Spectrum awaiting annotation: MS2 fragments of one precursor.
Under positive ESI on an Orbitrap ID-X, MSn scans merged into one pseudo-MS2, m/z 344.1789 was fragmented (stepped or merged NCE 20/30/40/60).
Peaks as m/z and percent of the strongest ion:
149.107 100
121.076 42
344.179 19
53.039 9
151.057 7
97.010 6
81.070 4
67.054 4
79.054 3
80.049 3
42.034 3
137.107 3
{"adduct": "[M+H]+", "formula": "C19H25N3OS", "smiles": "Cn1nc(CNC(=O)C2(c3cccs3)CCCC2)c2c1CCCC2"}
